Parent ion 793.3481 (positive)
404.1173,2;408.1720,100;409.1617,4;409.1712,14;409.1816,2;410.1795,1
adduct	[2M+Na]+
formula	C21H24FN3O3
instrument	Bruker timsTOF Pro 2
collision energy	40 eV
ccs	272.9
